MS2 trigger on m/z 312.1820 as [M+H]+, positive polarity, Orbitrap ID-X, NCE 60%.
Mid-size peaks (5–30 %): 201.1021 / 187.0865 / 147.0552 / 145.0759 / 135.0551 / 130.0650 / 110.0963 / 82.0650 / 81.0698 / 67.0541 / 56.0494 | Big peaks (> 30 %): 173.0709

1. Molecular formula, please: C17H21N5O
2. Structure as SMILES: C1(n2c(=O)[nH]c3ccccc32)CCN(CCn2cccn2)CC1
